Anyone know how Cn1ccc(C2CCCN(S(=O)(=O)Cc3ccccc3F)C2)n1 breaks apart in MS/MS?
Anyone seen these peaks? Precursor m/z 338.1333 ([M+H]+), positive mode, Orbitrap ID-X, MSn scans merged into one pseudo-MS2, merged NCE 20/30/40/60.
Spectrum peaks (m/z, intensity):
Product m/z|I(rel)|label
109.0446|100|C7H6F+
95.0603|46|C5H7N2+
194.0745|43|C9H12N3S+
83.0290|42|
274.1714|41|
338.1331|39|C16H21FN3O2S+
164.1182|34|C9H14N3+
212.0851|29|C9H14N3OS+
307.0899|27|C15H16FN2O2S+
57.0134|23|
206.0964|19|
160.0868|15|
